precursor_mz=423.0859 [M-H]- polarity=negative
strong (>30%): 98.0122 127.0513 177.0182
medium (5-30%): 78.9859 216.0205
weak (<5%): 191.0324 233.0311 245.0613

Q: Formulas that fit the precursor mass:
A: C9H17ClF4N10OS (-0.1 ppm), C10H23F2N6O4PS2 (+0.9 ppm), C19H21FN2O4S2 (+1.2 ppm), C20H9FN10O (-3.1 ppm), C19H22ClFN4S2 (-6.3 ppm); 276 CHNOPSFCl formulas within 10 ppm
Q: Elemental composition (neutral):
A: C19H21FN2O4S2
Q: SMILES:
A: CCN(CC(=O)NC1CCS(=O)(=O)C1)C(=O)c1ccc(-c2ccc(F)cc2)s1
Q: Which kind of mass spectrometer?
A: Bruker timsTOF Pro 2
Q: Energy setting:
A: 40 eV
Q: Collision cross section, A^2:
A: 203.9
